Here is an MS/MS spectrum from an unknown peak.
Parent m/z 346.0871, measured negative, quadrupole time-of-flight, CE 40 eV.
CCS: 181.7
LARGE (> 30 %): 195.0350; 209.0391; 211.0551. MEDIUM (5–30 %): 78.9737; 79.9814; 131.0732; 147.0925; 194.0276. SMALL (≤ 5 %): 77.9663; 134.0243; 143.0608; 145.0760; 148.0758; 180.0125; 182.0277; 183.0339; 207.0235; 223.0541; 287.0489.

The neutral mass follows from [M-H]- as 346.0871 + 1.0073 = 347.0944 Da.
10 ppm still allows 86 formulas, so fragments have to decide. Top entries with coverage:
C15H15FN5O2P -1.0 ppm, 100%
C16H17N3O4S +1.2 ppm, 100%
C14H22NO5PS -3.6 ppm, 100%
C11H18ClN7O2S +3.6 ppm, 100%
C10H18N7O3PS +4.1 ppm, 100%
Candidate C16H17N3O4S preferred (+1.2 ppm, RDBE 10); candidates such as C15H15FN5O2P achieve the same coverage only with more heteroatom kinds.
Reading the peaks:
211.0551 C9H11N2O2S-, loss of C7H5NO2
209.0391 C9H9N2O2S-, loss of C7H7NO2
195.0350 C9H9NO2S-, loss of C7H7N2O2
147.0925 C9H11N2-, loss of C7H5NO4S
79.9814 H2NO2S-, loss of C16H14N2O2
Give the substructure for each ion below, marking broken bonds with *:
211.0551 *N1CCCc2ccc(S(N)(=O)=O)cc21
209.0391 *N1CCCc2ccc(S(N)(=O)=O)cc21
195.0350 *N1CCCc2ccc(S(*)(=O)=O)cc21
79.9814 *S(N)(=O)=O
Best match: NS(=O)(=O)c1ccc2c(c1)N(Cc1ccccc1[N+](=O)[O-])CCC2 [C16H17N3O4S]
